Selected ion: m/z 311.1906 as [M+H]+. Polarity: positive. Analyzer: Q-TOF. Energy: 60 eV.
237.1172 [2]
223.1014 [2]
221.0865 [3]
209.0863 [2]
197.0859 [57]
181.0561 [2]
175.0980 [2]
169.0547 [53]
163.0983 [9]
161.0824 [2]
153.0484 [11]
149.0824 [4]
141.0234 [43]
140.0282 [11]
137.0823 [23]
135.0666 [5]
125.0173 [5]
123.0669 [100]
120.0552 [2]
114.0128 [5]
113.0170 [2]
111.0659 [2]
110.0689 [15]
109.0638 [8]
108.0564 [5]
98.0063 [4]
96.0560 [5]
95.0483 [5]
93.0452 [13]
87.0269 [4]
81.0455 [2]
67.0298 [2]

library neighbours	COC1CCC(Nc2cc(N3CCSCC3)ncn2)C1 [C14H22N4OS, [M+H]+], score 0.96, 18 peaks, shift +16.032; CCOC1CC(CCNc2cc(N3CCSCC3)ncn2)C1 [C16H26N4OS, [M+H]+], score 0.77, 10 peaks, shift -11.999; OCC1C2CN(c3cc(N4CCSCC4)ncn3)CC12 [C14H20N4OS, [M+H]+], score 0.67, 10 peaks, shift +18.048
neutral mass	310.1827
formula	C15H26N4OS
rdbe	5
smiles	CC(C)(C)CC(CO)Nc1cc(N2CCSCC2)ncn1
